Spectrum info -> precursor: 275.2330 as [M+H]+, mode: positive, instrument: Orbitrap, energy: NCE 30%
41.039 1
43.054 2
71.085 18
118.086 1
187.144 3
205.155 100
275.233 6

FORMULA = C14H30N2O3
SMILES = CCC(C)(C)OCC(O)CN1CCN(CCO)CC1
